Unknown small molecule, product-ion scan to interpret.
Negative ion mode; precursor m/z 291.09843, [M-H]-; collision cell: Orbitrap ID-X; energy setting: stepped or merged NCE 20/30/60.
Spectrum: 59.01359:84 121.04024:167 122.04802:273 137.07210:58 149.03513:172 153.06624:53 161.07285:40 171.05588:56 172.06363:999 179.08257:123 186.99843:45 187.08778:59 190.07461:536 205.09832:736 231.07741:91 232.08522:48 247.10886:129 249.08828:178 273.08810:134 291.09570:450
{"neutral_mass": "292.1059", "precursor_ion": "C14H15N2O5-", "fragments": "273.08810 C14H13N2O4-; 249.08828 C12H13N2O4-; 247.10886 C13H15N2O3-; 231.07741 C12H11N2O3-; 205.09832 C11H13N2O2-; 190.07461 C10H10N2O2-; 179.08257 C9H11N2O2-; 172.06363 C10H8N2O-", "neutral_losses": "H2O (water) to 273.08810; C2H2O (ketene) to 249.08828; CO2 (carbon dioxide) to 247.10886", "diagnostic_ions": "59.01359 = acetate or sugar cross-ring ion", "formula": "C14H16N2O5", "rdbe": "8", "groups": "carboxylic acid, amide, methoxy, benzene ring", "smiles": "COc1ccc(NC(C)=O)c(NC(=O)C2CC2C(=O)O)c1"}
